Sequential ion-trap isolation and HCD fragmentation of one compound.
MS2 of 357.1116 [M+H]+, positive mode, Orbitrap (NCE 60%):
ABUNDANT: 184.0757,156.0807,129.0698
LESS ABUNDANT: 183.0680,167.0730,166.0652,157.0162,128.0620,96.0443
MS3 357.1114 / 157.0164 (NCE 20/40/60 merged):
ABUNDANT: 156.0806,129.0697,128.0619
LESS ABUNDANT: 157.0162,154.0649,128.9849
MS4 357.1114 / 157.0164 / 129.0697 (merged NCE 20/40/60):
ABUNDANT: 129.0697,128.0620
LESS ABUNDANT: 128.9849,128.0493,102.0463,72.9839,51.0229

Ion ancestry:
C18H18ClN4O2+, minus C12H12N2O gives C6H6ClN2O+
Formula	C18H17ClN4O2
Name	4-CHLORO-1-ETHYL-N-[(2-PHENOXYPYRIDIN-3-YL)METHYL]-1H-PYRAZOLE-3-CARBOXAMIDE
Smiles	CCn1cc(Cl)c(C(=O)NCc2cccnc2Oc2ccccc2)n1
